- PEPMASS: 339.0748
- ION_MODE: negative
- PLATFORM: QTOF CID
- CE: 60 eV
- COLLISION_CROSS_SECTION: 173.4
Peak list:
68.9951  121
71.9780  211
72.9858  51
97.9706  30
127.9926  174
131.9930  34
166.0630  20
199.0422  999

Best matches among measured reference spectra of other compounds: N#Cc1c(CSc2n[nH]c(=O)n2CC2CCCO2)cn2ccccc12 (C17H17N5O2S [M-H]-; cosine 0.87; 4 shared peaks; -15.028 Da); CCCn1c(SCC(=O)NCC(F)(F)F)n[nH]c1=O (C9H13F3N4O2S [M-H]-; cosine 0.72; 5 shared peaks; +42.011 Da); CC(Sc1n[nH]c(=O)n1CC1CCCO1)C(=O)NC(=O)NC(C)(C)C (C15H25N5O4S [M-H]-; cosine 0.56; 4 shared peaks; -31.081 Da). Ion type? [M-H]-. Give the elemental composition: C11H15F3N4O3S. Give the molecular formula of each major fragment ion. 131.9930 C4H3FNOS-; 127.9926 C3H2N3OS-; 68.9951 CF3-. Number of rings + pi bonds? 5. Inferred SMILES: O=C(CSc1n[nH]c(=O)n1CC1CCCO1)NCC(F)(F)F.
